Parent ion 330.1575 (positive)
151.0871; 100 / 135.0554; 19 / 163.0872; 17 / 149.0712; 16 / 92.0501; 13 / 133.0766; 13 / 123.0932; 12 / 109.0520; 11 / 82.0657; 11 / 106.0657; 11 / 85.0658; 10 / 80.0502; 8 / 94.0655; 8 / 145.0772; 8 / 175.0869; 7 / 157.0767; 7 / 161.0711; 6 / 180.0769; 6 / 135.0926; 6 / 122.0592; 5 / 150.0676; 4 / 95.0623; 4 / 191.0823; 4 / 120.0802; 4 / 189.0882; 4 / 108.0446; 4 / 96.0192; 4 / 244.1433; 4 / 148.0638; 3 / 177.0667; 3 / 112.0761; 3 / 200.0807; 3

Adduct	[M+H]+
Neutral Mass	329.1488
Candidate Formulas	C15H27Cl2F2N (+4.1 ppm), C16H19N5O3 (+4.4 ppm), C16H27NO2S2 (+5.8 ppm); 40 CHNOPSFCl formulas within 10 ppm
Formula	C16H19N5O3
Rdbe	10
Smiles	c1c(C(=O)N2CCOc3ncc(C)cc32)nnn1CC1(C)COC1
Instrument	Bruker timsTOF Pro 2
Collision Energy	40 eV
Ccs	181.3
